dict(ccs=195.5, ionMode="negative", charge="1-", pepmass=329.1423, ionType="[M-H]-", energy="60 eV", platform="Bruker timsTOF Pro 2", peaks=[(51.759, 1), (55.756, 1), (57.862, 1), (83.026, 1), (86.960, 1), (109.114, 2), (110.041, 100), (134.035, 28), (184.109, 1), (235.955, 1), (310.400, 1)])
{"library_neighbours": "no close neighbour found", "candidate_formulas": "C17H19FN4O2 (+1.1 ppm), C11H25Cl2FN6 (-1.8 ppm), C12H22N6O3S (+6.6 ppm), C12H26O10 (-9.1 ppm), C12H17F3N8 (-9.8 ppm); 51 CHNOPSFCl formulas within 10 ppm", "formula": "C17H19FN4O2", "smiles": "COc1nccnc1N1CCC(C(=O)Nc2cccc(F)c2)CC1", "name": "N-(3-fluorophenyl)-1-(3-methoxypyrazin-2-yl)piperidine-4-carboxamide"}
